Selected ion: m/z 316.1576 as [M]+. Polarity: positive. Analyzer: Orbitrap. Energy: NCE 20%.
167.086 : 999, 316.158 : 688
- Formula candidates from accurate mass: C13H22ClFN6 (+0.9 ppm), C21H20N2O (+1.9 ppm), C9H23F2N6O2P (-2.1 ppm), C11H26F2N4S2 (+4.6 ppm); 18 CHNOPSFCl formulas within 5 ppm
- What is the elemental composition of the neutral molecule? C21H20N2O
- Canonical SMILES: c1cccc(-c2ccc(CNc3ccc(NC(C)=O)cc3)cc2)c1
